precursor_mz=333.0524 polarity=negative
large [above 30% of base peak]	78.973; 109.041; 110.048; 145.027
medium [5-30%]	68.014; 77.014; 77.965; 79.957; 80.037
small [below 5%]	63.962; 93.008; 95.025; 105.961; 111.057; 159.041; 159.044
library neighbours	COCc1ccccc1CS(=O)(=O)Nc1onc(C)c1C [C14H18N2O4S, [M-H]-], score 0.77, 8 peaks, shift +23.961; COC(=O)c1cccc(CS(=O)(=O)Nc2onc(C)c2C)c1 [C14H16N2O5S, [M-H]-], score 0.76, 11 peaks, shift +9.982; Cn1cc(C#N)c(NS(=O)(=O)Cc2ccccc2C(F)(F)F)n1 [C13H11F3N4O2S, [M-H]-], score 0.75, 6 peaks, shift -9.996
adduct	[M-H]-
formula	C13H13F3N2O3S
fragments	110.048 C5H6N2O-, 109.041 C5H5N2O-, 78.973 HNO2S-
smiles	Cc1noc(NS(=O)(=O)Cc2ccccc2C(F)(F)F)c1C
name	N-(3,4-dimethyl-1,2-oxazol-5-yl)-1-[2-(trifluoromethyl)phenyl]methanesulfonamide
instrument	Bruker timsTOF Pro 2
collision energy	60 eV
ccs	167.3
